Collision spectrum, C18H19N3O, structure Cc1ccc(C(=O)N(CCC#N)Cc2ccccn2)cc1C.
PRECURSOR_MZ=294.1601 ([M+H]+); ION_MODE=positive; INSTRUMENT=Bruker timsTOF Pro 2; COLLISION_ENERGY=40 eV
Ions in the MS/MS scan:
**MAJOR (30-100%)** 105.0706 [C8H9+] 133.0656 [C9H9O+]
**MODERATE (5-30%)** 79.0555 103.0553 [C8H7+]
**MINOR (0-5%)** 77.0395 [C6H5+]
